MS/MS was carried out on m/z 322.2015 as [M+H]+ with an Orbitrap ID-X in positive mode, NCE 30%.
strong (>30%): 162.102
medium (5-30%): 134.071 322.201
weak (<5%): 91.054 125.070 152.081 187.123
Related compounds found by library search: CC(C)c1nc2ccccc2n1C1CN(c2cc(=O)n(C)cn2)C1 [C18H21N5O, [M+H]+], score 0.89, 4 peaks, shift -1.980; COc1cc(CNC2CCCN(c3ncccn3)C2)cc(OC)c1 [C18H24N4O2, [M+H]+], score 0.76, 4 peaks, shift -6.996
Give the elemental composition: C19H23N5
Annotated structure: CCc1cnc(N2CC(n3c(C(C)C)nc4ccccc43)C2)nc1
